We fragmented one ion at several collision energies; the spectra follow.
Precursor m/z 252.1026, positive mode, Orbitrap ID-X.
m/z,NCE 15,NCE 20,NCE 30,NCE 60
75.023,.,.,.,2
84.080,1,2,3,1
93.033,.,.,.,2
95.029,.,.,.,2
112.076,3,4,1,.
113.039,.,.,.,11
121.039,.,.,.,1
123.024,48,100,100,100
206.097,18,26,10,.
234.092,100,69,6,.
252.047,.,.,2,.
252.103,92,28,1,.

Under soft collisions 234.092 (C13H13FNO2+) leads; under hard collisions 123.024 (C7H4FO+) leads.
{"adduct": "[M+H]+", "fragments": "234.092 C13H13FNO2+; 206.097 C12H13FNO+; 123.024 C7H4FO+", "formula": "C13H14FNO3", "smiles": "O=C(O)C1CCCN(C(=O)c2ccccc2F)C1"}
